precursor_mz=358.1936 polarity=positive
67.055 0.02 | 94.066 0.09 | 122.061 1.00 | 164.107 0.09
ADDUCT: [M+H]+
NEUTRAL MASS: 357.1853
FORMULA: C20H24FN3O2
SMILES: Cc1cc(C(=O)NC2CCN(c3ccccc3F)C2=O)c(C)n1C(C)C
INSTRUMENT: Bruker timsTOF Pro 2
COLLISION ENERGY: 60 eV
CCS: 192.0
